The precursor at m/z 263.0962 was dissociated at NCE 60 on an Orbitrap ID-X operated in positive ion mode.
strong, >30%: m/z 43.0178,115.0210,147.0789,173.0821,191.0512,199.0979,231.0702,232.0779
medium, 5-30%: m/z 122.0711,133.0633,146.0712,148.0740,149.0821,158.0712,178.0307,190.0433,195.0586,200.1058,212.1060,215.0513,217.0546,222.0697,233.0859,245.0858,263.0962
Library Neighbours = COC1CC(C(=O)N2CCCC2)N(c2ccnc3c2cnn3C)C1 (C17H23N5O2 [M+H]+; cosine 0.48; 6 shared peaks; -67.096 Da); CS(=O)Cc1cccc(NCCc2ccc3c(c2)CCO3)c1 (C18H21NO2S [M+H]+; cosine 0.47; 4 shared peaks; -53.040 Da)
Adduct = [M+H]+
Neutral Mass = 262.0888
Formula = C12H14N4OS
Class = Diazines / Pyrimidines and pyrimidine derivatives
Smiles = C(CO)C1=C(C)N2Cc3cnc(C)nc3N=C2S1
Name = Thiochrome
